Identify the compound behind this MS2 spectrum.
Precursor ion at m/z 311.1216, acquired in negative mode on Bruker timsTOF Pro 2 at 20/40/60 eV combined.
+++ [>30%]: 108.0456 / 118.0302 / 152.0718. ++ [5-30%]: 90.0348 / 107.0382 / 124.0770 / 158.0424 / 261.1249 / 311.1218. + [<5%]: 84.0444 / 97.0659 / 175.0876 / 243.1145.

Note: [M-H]- assumed; M = 311.1216 + 1.0073 = 312.1289 Da.
Accurate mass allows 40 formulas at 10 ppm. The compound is C15H18F2N2O3 (+1.0 ppm, 7 rings plus double bonds).
Breaking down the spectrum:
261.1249 C14H17N2O3-, loss of CF2
243.1145 C14H15N2O2-, loss of CH2F2O
158.0424 C7H6F2NO-, loss of C8H11NO2
152.0718 C8H10NO2-, loss of C7H7F2NO
124.0770 C7H10NO-, loss of C8H7F2NO2
118.0302 C7H4NO-, loss of C8H13F2NO2
108.0456 C6H6NO-, loss of C9H11F2NO2
107.0382 C6H5NO-, loss of C9H12F2NO2
90.0348 C6H4N-, loss of C9H13F2NO3
Cleaved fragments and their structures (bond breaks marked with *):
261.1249 *Oc1ccccc1NC(=O)CCCNC(=O)C1CC1
243.1145 *c1ccccc1NC(=O)CCCNC(=O)C1CC1
158.0424 *Nc1ccccc1OC(F)F
152.0718 *C(=O)CCCNC(=O)C1CC1
These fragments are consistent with 4-(cyclopropylformamido)-N-[2-(difluoromethoxy)phenyl]butanamide, C15H18F2N2O3 (O=C(CCCNC(=O)C1CC1)Nc1ccccc1OC(F)F).
